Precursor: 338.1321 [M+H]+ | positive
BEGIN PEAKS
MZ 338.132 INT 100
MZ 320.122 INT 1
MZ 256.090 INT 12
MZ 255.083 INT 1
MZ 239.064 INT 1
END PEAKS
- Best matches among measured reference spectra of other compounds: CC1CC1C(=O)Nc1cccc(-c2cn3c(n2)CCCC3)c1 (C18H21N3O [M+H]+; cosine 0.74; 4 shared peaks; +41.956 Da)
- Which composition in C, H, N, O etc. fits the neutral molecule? C19H19N3OS
- Annotate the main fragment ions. 256.090 C14H14N3S+
- Annotation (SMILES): Cc1cccc2sc(N(Cc3cccnc3)C(=O)C3CCC3)nc12
- Which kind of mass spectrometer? Orbitrap ID-X
- Collision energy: 20% (normalized)
